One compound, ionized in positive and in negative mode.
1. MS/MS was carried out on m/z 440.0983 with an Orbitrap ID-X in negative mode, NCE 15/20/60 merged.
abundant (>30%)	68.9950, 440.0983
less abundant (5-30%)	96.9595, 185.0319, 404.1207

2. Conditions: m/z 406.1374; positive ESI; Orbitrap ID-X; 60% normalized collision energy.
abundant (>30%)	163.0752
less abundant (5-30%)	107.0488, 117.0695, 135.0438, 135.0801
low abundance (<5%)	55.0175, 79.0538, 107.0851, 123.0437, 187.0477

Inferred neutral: 405.1289 from 440.0983 as [M+Cl]-; 405.1301 from 406.1374 as [M+H]+
1. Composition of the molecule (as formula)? C20H18F3N3O3
2. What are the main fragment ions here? from the [M+H]+ precursor, 163.0752 C10H11O2+; 135.0801 C9H11O+; 135.0438 C8H7O2+; 117.0695 C9H9+; 107.0488 C7H7O+
3. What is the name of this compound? N-[(3,4-DIHYDRO-2H-1,5-BENZODIOXEPIN-7-YL)METHYL]-2-[2-(TRIFLUOROMETHYL)-1H-1,3-BENZODIAZOL-1-YL]ACETAMIDE
4. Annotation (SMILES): O=C(Cn1c(C(F)(F)F)nc2ccccc21)NCc1ccc2c(c1)OCCCO2
